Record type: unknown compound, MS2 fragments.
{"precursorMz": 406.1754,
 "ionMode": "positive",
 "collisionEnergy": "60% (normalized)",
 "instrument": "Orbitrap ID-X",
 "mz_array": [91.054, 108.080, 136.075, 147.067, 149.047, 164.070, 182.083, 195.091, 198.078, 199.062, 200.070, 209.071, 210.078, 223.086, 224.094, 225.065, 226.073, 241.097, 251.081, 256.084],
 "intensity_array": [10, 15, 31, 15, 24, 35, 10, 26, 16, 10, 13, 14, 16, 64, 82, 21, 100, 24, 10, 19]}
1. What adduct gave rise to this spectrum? [M+H]+
2. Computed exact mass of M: 405.1689
3. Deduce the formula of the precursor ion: C23H24N3O4+
4. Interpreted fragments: 241.097 C14H13N2O2+; 226.073 C13H10N2O2+; 224.094 C14H12N2O+; 223.086 C14H11N2O+; 195.091 C13H11N2+; 164.070 C9H10NO2+; 149.047 C8H7NO2+; 136.075 C8H10NO+
5. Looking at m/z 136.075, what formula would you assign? C8H10NO+
6. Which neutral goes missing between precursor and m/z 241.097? C9H11NO2
7. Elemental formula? C23H23N3O4
8. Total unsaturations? 14
9. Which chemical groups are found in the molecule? amide, methoxy, benzene ring, pyridine
10. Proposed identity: N,N'-bis(2-methoxy-5-methylphenyl)pyridine-2,5-dicarboxamide
11. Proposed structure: COc1ccc(C)cc1NC(=O)c1ccc(C(=O)Nc2cc(C)ccc2OC)nc1
